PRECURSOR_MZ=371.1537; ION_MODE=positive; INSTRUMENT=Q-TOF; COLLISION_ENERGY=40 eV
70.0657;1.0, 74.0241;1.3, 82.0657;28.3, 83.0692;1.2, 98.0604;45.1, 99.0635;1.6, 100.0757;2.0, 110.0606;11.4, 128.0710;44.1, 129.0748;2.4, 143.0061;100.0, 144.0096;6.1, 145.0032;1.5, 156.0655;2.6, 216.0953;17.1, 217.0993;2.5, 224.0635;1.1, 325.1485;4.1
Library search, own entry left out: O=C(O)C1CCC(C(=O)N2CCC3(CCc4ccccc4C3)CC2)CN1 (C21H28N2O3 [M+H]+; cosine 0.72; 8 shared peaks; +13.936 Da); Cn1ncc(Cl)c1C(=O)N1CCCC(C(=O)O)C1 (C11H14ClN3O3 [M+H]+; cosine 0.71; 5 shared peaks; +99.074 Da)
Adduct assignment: [M+H]+
Chemical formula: C18H24ClFN2O3
Formula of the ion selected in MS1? C18H25ClFN2O3+
What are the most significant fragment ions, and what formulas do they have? 325.1485 C17H23ClFN2O+, 216.0953 C11H16ClFN+, 143.0061 C7H5ClF+, 128.0710 C6H10NO2+, 98.0604 C5H8NO+, 82.0657 C5H8N+
From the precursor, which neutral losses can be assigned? CH2O2 (formic acid (or H2O + CO)) to 325.1485
Which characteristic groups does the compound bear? carboxylic acid, amide, secondary amine, benzene ring, piperidine, aryl fluoride, aryl chloride
Please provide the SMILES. CC(C)CN(Cc1ccc(F)c(Cl)c1)C(=O)C1CCC(C(=O)O)NC1
